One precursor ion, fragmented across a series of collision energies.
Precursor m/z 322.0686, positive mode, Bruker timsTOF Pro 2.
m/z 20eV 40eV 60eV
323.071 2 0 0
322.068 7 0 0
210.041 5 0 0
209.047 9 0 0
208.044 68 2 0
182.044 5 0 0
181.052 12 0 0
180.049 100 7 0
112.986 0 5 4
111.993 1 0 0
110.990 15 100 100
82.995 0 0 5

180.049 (C9H10NOS+) rules the low-energy spectrum, and 110.990 (C5H3OS+) rules the high-energy one.
{"adduct": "[M+H]+", "fragments": "208.044 C10H10NO2S+; 180.049 C9H10NOS+; 110.990 C5H3OS+", "formula": "C14H15N3O2S2", "name": "(2S)-N-(4-methyl-1,3-thiazol-2-yl)-1-(thiophene-2-carbonyl)pyrrolidine-2-carboxamide", "smiles": "Cc1csc(NC(=O)C2CCCN2C(=O)c2cccs2)n1"}
